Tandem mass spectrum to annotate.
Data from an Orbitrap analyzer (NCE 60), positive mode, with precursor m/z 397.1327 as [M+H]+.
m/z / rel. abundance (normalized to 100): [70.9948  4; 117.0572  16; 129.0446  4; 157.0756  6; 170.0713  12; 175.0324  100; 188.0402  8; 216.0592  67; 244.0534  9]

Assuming [M+H]+, what neutral mass results? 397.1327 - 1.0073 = 396.1254 Da.
Of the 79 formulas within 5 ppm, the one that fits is C20H20N4O3S (-0.5 ppm, RDBE 13).
Which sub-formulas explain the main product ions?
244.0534 C12H10N3OS+, loss of C8H11NO2
216.0592 C11H10N3S+, loss of C9H11NO3
170.0713 C10H8N3+, loss of C10H13NO3S
117.0572 C8H7N+, loss of C12H14N3O3S
Structure: COc1ccc(NC(=O)CSc2cc(-c3ccccn3)nc(C)n2)cc1OC (C20H20N4O3S).
